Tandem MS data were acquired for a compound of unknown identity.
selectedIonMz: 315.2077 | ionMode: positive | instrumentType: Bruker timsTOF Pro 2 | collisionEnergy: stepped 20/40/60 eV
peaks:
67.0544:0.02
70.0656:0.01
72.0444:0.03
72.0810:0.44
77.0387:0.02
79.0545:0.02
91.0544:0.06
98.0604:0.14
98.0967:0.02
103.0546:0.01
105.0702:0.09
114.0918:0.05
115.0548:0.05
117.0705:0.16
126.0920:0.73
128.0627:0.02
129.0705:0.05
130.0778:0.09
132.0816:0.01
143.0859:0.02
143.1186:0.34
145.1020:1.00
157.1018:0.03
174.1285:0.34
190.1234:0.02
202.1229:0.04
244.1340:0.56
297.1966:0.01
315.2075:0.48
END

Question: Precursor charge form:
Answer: [M+H]+
Question: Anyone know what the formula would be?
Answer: C19H26N2O2
Question: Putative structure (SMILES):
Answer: O=C(Cc1ccc2c(c1)CCCC2)NCCC(=O)N1CCCC1
